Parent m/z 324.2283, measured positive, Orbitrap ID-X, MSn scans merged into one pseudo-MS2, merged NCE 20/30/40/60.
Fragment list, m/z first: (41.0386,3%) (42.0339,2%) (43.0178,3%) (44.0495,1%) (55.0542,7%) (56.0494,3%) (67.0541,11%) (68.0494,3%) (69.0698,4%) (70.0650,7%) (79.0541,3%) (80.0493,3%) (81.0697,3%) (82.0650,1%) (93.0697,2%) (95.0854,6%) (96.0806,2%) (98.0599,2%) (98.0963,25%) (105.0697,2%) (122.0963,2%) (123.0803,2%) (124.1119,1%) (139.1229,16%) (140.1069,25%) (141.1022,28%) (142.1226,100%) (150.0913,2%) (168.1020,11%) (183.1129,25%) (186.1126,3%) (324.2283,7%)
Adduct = [M+H]+
Formula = C17H29N3O3
Smiles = CC(=O)N1CCC(NC(=O)N2CCC(C3CCOC3)C2)C(C)C1
